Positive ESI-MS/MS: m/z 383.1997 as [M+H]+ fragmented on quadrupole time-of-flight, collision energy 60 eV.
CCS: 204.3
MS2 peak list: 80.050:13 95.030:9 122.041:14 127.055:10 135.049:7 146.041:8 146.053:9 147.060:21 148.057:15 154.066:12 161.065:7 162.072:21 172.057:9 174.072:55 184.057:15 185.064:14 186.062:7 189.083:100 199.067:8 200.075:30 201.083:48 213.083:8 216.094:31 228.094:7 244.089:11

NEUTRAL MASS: 382.1917
PRECURSOR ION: C20H24FN6O+
FRAGMENTS: 244.089 C13H11FN3O+; 216.094 C12H11FN3+; 201.083 C12H10FN2+; 200.075 C12H9FN2+; 189.083 C11H10FN2+; 185.064 C12H8FN+; 184.057 C12H7FN+; 174.072 C11H9FN+
FORMULA: C20H23FN6O
RDBE: 12
GROUPS: amide, benzene ring, imidazole, aryl fluoride
SMILES: CC(C)CCn1cc(C(=O)N2CCc3c(ncn3-c3ccc(F)cc3)C2)nn1
